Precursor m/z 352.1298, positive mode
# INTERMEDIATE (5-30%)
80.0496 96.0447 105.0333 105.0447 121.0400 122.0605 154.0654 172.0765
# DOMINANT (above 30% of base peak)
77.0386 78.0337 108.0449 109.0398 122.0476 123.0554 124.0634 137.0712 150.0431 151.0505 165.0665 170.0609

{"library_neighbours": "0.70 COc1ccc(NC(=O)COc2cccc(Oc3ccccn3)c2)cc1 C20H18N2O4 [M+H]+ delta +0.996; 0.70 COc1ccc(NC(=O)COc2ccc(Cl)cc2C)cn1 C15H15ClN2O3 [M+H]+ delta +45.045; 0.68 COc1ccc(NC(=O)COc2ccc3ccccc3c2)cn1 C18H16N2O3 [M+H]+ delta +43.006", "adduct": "[M+H]+", "neutral_mass": "351.1219", "formula": "C19H17N3O4", "smiles": "c1cc(OC)ncc1NC(=O)COc1cccc(Oc2ccccn2)c1", "name": "N-(6-methoxypyridin-3-yl)-2-[3-(pyridin-2-yloxy)phenoxy]acetamide", "instrument": "Bruker timsTOF Pro 2", "collision_energy": "60 eV", "ccs": "177.5"}
